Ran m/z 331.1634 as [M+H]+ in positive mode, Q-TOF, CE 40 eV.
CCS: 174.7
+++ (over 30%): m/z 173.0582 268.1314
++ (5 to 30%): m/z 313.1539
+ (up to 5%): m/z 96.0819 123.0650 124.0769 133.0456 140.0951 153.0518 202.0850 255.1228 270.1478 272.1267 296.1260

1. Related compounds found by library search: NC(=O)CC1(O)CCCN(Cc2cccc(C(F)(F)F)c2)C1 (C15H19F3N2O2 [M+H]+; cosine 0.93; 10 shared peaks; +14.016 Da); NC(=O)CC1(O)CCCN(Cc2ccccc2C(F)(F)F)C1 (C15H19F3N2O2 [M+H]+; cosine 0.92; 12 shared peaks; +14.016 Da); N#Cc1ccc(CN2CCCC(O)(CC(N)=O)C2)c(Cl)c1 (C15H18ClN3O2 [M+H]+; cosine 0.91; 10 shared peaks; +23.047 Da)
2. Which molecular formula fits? C16H21F3N2O2
3. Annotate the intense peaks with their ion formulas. 313.1539 C16H20F3N2O+; 268.1314 C15H17F3N+; 173.0582 C9H8F3+
4. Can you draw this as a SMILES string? Cc1cc(CN2CCCC(O)(CC(N)=O)C2)ccc1C(F)(F)F
5. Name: 2-(3-hydroxy-1-{[3-methyl-4-(trifluoromethyl)phenyl]methyl}piperidin-3-yl)acetamide
